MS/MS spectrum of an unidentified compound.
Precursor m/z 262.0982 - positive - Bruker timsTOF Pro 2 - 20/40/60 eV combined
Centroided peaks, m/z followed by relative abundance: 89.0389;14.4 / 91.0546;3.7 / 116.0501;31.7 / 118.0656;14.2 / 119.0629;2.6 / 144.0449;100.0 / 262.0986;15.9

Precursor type [M+H]+; M(neutral) = 262.0982 - 1.0073 = 261.0909 Da.
Of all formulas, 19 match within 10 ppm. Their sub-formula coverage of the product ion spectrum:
C8H13ClFN7 +1.6 ppm, 81%
C13H12FN3O2 -1.7 ppm, 98%
C16H11N3O +2.7 ppm, 98%
C14H16NO2P -3.6 ppm, 100%
C15H16ClNO -4.3 ppm, 100%
Candidate C16H11N3O preferred (+2.7 ppm, RDBE 13); candidates such as C14H16NO2P achieve the same coverage only with more heteroatom kinds.
Diagnostic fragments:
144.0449 C9H6NO+, loss of C7H6N2
118.0656 C8H8N+, loss of C8H4N2O
116.0501 C8H6N+, loss of C8H6N2O
Result: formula C16H11N3O, SMILES N#Cc1ccc(NC(=O)c2c[nH]c3ccccc23)cc1
